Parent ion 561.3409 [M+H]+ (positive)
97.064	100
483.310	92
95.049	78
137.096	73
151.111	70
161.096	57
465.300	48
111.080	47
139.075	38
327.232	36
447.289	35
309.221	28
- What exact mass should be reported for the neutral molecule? 560.3349
- Formula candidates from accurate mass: C29H40N10O2 (+0.1 ppm), C31H51F3OS2 (+0.5 ppm), C32H48O8 (-2.3 ppm), C26H52ClF2N2O4P (+2.7 ppm); 114 CHNOPSFCl formulas within 5 ppm
- MolecularFormula: C32H48O8
- Assigned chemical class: Lipids and lipid-like molecules > Steroids and steroid derivatives
- Functional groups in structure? ester, ketone, alcohol, steroid-type tetracycle
- Structure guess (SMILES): C12(C)CC(=O)C3(C)C4CC(O)C(O)C(C)(C)C4=CCC3C1(C)CC(O)C2C(C)(O)C(=O)C=CC(C)(C)OC(C)=O
- What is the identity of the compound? CUCURBITACIN Q1
- Which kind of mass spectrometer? Orbitrap ID-X
- Which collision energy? NCE 30%
